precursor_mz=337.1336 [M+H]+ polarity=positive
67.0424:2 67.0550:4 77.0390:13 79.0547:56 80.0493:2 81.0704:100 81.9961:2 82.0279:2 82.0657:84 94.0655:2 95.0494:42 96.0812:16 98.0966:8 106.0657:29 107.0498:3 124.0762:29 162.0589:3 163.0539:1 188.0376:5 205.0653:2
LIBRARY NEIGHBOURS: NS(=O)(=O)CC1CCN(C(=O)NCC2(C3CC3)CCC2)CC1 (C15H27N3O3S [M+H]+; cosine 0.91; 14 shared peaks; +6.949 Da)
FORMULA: C15H20N4O3S
FRAGMENTS: 162.0589 C6H12NO2S+; 98.0966 C6H12N+; 96.0812 C6H10N+; 82.0657 C5H8N+; 81.0704 C6H9+; 79.0547 C6H7+; 77.0390 C6H5+; 67.0550 C5H7+
SMILES: Cc1ccc(-c2noc(N3CCC(CS(N)(=O)=O)CC3)n2)cc1
NAME: {1-[3-(4-methylphenyl)-1,2,4-oxadiazol-5-yl]piperidin-4-yl}methanesulfonamide
INSTRUMENT: Bruker timsTOF Pro 2
COLLISION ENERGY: 40 eV
CCS: 257.4
